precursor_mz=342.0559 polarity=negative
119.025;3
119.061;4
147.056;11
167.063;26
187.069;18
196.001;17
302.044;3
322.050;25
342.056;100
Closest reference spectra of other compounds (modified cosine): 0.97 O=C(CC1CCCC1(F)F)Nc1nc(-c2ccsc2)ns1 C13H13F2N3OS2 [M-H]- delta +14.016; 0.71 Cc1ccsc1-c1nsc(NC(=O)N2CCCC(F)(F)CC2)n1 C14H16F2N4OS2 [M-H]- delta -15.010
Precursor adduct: [M-H]-
Formula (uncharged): C14H15F2N3OS2
Formula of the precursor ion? C14H14F2N3OS2-
Connectivity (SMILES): Cc1ccsc1-c1nsc(NC(=O)CC2CCCC2(F)F)n1
MS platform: Bruker timsTOF Pro 2
Which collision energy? 20/40/60 eV combined
CCS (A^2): 181.5
